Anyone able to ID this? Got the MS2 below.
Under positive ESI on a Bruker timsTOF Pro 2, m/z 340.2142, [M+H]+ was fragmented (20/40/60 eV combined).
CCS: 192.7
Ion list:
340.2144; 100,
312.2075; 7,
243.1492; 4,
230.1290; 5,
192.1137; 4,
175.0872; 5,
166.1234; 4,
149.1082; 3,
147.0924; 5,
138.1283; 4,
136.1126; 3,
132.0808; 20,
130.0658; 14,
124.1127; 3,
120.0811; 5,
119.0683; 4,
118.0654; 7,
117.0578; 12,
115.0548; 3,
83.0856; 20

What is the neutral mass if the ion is [M+H]+? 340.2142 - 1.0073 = 339.2069 Da.
10 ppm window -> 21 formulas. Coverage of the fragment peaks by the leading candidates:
C16H26FN5O2 -0.4 ppm, 90%
C17H30N3O2P -1.9 ppm, 84%
C18H30ClN3O -2.4 ppm, 67%
C19H25N5O +3.0 ppm, 97%
C16H29N5OS -7.0 ppm, 84%
Most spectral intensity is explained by C19H25N5O; it sits at +3.0 ppm with RDBE 10.
MS2 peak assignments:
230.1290 C13H16N3O+, loss of C6H10N2
175.0872 C10H11N2O+, loss of C9H15N3
132.0808 C9H10N+, loss of C10H16N4O
130.0658 C9H8N+, loss of C10H18N4O
118.0654 C8H8N+, loss of C11H18N4O
117.0578 C8H7N+, loss of C11H19N4O
83.0856 C6H11+, loss of C13H15N5O
What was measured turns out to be Cc1c(C(=O)N2CCCC2c2cccnc2)nnn1CC1CCCC1, i.e. C19H25N5O.
